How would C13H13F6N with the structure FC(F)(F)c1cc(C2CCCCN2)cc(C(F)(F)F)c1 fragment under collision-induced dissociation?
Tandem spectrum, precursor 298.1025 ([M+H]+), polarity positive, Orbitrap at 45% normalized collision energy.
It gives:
mz=66.0149 int=158 / mz=185.0574 int=226 C10H8F3+ / mz=213.0887 int=702 C12H12F3+ / mz=222.0339 int=202 C9H5F5N+ / mz=227.0293 int=325 C9H5F6+ / mz=233.0386 int=363 C11H6F5+ / mz=241.0638 int=123 C13H9F4+ / mz=253.0448 int=1000 C11H7F6+ /
mz=258.0902 int=115 C13H12F4N+ / mz=261.0699 int=100 C13H10F5+ / mz=281.0763 int=179 C13H11F6+ / mz=298.1027 int=313 C13H14F6N+
